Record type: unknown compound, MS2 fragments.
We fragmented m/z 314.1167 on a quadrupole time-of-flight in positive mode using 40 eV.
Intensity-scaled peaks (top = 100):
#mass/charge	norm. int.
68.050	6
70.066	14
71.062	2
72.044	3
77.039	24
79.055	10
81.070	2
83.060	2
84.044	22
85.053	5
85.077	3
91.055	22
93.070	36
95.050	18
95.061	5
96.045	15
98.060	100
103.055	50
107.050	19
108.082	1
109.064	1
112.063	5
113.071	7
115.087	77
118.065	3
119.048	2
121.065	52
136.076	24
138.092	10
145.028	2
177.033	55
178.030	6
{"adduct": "[M+H]+", "neutral_mass": "313.1096", "formula": "C13H19N3O4S", "name": "2-(furan-2-yl)-N-[(5-oxopyrrolidin-2-yl)methyl]pyrrolidine-1-sulfonamide", "smiles": "O=C1CCC(CNS(=O)(=O)N2CCCC2c2ccco2)N1"}
